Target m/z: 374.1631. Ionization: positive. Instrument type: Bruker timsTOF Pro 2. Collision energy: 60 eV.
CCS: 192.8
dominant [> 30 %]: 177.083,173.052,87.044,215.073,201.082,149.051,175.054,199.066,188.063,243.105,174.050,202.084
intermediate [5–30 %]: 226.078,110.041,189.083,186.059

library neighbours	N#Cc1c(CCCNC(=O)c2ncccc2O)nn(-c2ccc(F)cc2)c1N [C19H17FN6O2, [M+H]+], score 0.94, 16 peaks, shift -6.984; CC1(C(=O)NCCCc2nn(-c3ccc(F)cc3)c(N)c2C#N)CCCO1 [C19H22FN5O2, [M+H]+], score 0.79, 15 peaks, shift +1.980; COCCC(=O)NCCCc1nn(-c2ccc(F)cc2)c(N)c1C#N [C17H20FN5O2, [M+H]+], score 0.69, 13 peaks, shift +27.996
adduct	[M+H]+
neutral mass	373.1550
candidate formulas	C10H27N7O4S2 (-2.1 ppm), C18H20FN5O3 (+2.2 ppm), C14H28FNO7S (-3.3 ppm), C18H25F2NO3S (+9.4 ppm), C16H27F4NS2 (+10.0 ppm); 73 CHNOPSFCl formulas within 10 ppm
formula	C18H20FN5O3
fragments	243.105 C13H12FN4+, 226.078 C13H9FN3+, 215.073 C11H8FN4+, 201.082 C12H10FN2+, 199.066 C12H8FN2+, 188.063 C10H7FN3+, 173.052 C10H6FN2+, 87.044 C4H7O2+
groups	amide; nitrile; benzene ring; pyrazole; aryl fluoride
smiles	C1(C(=O)NCCCc2nn(-c3ccc(F)cc3)c(N)c2C#N)COCCO1
